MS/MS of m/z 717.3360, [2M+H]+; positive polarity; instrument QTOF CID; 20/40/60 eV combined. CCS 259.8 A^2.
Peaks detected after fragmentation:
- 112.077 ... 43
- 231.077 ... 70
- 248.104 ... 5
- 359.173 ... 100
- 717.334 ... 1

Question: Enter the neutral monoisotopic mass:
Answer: 358.1641
Question: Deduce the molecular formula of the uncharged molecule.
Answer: C18H22N4O4
Question: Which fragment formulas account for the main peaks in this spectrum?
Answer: 248.104 C12H14N3O3+, 231.077 C12H11N2O3+, 112.077 C6H10NO+
Question: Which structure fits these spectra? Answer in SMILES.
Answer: CCc1nc(COc2ccc(C(=O)NC3CCN(C)C(=O)C3)cc2)no1
